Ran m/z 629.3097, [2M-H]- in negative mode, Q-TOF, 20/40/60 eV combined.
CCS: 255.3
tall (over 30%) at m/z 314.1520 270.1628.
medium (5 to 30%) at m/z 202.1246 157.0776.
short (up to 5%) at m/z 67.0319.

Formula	C17H21N3O3
Smiles	CCC(C)C(NC(=O)c1ccc(Cn2cccn2)cc1)C(=O)O
